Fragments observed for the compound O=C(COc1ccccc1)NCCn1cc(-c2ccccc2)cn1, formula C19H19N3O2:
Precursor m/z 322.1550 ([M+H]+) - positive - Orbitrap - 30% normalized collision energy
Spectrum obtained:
major (> 30 %) at m/z 178.086.
moderate (5–30 %) at m/z 146.060 107.049 85.052 80.049.
minor (≤ 5 %) at m/z 322.155 177.102 149.107 136.075 44.049.
